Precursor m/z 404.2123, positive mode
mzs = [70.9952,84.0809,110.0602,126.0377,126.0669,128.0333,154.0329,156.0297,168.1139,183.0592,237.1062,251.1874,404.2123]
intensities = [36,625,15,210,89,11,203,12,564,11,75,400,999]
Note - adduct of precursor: [M+H]+
Which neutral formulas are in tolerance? C20H29N5O2S (+2.1 ppm), C14H32Cl2FN7O (+5.2 ppm), C17H30ClF4N3O (+9.1 ppm); 79 CHNOPSFCl formulas within 10 ppm
Which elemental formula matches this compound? C20H29N5O2S
Which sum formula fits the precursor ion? C20H30N5O2S+
Identify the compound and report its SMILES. CCc1nc(CC(=O)N2CCCC(n3ncc(N(C)C(C)C)cc3=O)C2)cs1
MS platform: Bruker timsTOF Pro 2
Collision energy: 20/40/60 eV combined
CCS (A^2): 199.1
